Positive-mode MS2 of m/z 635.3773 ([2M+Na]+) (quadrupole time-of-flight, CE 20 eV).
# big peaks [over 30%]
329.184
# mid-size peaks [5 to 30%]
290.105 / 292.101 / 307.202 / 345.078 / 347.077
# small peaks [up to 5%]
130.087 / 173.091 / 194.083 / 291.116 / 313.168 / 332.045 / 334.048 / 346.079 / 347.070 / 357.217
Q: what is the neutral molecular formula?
C17H26N2O3
Major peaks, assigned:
329.184 C17H26N2NaO3+
Inferred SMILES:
COCc1ccccc1CNC(=O)N1CC(C)OC(C)(C)C1
